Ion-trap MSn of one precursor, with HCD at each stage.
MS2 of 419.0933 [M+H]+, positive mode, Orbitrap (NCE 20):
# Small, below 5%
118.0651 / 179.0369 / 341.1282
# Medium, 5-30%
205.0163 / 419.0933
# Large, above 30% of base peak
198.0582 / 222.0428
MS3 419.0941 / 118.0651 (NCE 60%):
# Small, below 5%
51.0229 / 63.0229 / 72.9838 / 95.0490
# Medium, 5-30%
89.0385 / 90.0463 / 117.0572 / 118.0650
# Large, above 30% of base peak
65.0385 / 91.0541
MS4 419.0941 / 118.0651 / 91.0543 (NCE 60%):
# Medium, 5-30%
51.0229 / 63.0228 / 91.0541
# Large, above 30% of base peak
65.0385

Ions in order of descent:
C19H20ClN4O3S+, minus C11H12ClN3O3S gives C8H8N+, minus CHN gives C7H7+
Q: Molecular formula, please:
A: C19H19ClN4O3S
Q: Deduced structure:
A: CC(NC(=O)c1cn[nH]c1-c1ccc(Cl)cc1)c1cccc(NS(C)(=O)=O)c1
